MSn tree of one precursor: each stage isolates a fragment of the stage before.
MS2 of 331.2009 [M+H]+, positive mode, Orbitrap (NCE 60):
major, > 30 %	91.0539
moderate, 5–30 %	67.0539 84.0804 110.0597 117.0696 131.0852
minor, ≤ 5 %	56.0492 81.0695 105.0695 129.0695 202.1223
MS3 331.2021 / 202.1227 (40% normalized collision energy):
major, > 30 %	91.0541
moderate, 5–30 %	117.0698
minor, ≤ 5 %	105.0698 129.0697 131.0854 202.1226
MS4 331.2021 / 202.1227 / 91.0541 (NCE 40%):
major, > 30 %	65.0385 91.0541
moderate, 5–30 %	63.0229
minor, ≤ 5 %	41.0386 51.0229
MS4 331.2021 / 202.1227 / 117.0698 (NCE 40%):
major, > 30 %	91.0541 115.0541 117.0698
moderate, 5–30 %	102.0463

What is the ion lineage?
C19H27N2O3+, minus C6H11NO2 gives C13H16NO+, minus C6H9NO gives C7H7+
C19H27N2O3+, minus C6H11NO2 gives C13H16NO+, minus C4H7NO gives C9H9+
Anyone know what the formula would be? C19H26N2O3. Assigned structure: O=C(O)C1CCN(C(=O)N2CCC(Cc3ccccc3)CC2)CC1.
